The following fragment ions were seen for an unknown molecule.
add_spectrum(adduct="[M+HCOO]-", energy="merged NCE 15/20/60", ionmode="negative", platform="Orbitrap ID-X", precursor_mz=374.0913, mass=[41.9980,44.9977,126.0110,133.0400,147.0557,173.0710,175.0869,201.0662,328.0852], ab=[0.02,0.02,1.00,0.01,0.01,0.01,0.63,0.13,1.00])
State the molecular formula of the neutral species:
C17H16ClN3O2
What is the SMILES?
O=C(Nc1ccc(Cl)cc1)Nc1ccc(N2CCCC2=O)cc1
What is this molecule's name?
1-(4-chlorophenyl)-3-[4-(2-oxopyrrolidin-1-yl)phenyl]urea
